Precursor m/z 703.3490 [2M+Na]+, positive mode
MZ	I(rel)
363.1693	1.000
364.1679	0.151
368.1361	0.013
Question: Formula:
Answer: C20H24N2O3
Question: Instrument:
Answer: Bruker timsTOF Pro 2
Question: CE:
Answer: 40 eV
Question: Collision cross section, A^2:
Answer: 263.6
